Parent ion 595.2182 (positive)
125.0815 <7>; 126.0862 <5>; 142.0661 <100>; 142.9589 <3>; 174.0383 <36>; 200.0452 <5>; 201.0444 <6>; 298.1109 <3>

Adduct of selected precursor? [2M+H]+. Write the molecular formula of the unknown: C15H15N5S. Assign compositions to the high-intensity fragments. 298.1109 C15H16N5S+, 174.0383 C10H8NS+, 142.0661 C10H8N+, 125.0815 C5H9N4+. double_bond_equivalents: 11. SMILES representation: Nc1nnc(SCc2cnc3ccccc3c2)n1C1CC1. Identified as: 4-cyclopropyl-5-{[(quinolin-3-yl)methyl]sulfanyl}-4H-1,2,4-triazol-3-amine. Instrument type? Bruker timsTOF Pro 2. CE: 60 eV. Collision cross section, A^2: 228.7.
